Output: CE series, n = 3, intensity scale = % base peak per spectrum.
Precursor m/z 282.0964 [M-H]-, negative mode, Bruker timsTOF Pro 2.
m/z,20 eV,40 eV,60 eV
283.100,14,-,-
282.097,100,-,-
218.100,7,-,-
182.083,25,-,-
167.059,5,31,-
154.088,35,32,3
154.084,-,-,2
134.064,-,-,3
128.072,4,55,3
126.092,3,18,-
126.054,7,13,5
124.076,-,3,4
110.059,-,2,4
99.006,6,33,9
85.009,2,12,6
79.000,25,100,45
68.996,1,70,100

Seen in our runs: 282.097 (C11H15F3NO4-) tops the low-energy scan, 68.996 (CF3-) tops the high-energy scan.
Formula: C11H16F3NO4
Smiles: CC(OCC(F)(F)F)C(=O)N1CCCCC1C(=O)O
